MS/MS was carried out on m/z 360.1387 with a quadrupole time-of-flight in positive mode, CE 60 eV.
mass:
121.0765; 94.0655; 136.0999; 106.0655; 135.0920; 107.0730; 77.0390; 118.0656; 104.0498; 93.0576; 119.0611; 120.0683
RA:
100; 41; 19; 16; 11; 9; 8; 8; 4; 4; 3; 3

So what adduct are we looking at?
[M+H]+
Neutral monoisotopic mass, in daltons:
359.1304
Formulas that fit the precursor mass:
C18H21N3O3S (+3.0 ppm), C19H14FN7 (+5.4 ppm), C12H24Cl2FN5O2 (+6.4 ppm); 78 CHNOPSFCl formulas within 10 ppm
Proposed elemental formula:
C18H21N3O3S
What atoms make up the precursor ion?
C18H22N3O3S+
Are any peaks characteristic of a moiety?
77.0390 = phenyl
Suggested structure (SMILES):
CN(C)c1ccccc1NS(=O)(=O)c1ccc2c(c1)C(C)(C)C(=O)N2
